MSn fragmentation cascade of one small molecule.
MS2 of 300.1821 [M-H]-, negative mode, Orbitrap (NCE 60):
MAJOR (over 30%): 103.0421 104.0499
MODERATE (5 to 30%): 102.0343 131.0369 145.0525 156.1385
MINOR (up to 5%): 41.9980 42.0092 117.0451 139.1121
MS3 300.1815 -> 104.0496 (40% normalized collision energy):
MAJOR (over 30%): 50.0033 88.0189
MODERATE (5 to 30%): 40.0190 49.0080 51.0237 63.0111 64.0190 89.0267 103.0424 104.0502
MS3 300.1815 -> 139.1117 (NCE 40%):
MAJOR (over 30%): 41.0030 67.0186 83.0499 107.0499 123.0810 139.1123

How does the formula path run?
C16H22N5O- -(C9H16N4O)-> C7H6N-
Neutral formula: C16H23N5O. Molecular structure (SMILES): C(=O)(CC(C)CC(C)(C)C)Nc1ccccc1-c1nn[nH]n1.
